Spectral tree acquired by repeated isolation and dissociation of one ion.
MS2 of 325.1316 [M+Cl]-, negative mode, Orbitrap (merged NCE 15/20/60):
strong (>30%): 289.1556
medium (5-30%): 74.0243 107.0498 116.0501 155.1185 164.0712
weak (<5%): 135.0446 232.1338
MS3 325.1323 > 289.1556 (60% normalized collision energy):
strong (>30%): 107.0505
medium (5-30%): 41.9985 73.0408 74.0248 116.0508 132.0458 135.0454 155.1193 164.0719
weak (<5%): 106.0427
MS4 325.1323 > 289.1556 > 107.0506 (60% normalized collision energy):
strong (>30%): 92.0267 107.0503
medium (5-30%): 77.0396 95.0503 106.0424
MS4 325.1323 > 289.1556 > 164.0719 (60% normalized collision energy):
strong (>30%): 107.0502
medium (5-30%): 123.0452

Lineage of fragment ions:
C16H22ClN2O3- -(ClH)-> C16H21N2O3- -(C9H14N2O2)-> C7H7O-
C16H22ClN2O3- -(ClH)-> C16H21N2O3- -(C7H11NO)-> C9H10NO2-
Q: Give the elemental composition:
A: C16H22N2O3
Q: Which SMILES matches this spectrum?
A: c1cc(C)cc(C(=O)NCC(=O)NC2CCCCC2)c1O
